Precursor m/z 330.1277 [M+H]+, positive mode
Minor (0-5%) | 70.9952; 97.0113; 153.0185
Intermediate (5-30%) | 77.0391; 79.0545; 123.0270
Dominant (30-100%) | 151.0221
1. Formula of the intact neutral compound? C17H19N3O2S
2. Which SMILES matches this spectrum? O=C(c1cc2c(s1)CCC2)N1CCCC1c1noc(C2CC2)n1
3. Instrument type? Bruker timsTOF Pro 2
4. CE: 60 eV
5. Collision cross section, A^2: 177.4
